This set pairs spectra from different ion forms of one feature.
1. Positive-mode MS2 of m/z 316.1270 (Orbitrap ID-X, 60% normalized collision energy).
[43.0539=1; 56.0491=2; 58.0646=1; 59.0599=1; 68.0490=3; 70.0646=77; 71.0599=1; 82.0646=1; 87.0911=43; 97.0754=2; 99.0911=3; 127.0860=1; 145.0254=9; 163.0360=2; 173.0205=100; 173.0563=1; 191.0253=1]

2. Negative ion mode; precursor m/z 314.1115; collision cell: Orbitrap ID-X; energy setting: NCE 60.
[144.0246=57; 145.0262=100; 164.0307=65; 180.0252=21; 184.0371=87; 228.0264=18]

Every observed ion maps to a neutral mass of 315.1197 from 316.1270 as [M+H]+, 315.1188 from 314.1115 as [M-H]-.
Question: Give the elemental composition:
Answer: C14H16F3N3O2
Question: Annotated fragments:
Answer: from the [M-H]- precursor, 184.0371 C9H5F3N-; 164.0307 C9H4F2N-; 145.0262 C7H4F3-
Question: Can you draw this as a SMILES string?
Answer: c1ccc(C(=O)NCC(=O)N2CCC(N)C2)cc1C(F)(F)F
